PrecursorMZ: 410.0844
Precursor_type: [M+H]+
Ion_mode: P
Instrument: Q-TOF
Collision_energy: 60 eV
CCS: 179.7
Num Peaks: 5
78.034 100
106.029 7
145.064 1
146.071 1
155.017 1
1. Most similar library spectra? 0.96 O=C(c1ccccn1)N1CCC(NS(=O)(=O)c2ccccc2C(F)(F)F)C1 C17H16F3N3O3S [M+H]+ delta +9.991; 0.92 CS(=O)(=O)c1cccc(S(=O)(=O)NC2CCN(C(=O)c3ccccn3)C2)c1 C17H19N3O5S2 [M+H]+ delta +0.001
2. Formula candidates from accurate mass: C17H19N3O5S2 (+1.2 ppm), C12H20ClF3N3O5P (-2.4 ppm), C25H13ClFN3 (-2.6 ppm), C19H21Cl2N3OS (-2.7 ppm), C16H18ClF2NO7 (+7.7 ppm); 206 CHNOPSFCl formulas within 10 ppm
3. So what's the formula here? C17H19N3O5S2
4. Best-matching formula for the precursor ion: C17H20N3O5S2+
5. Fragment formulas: 106.029 C6H4NO+; 78.034 C5H4N+
6. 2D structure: CS(=O)(=O)c1ccc(S(=O)(=O)NC2CCN(C(=O)c3ccccn3)C2)cc1
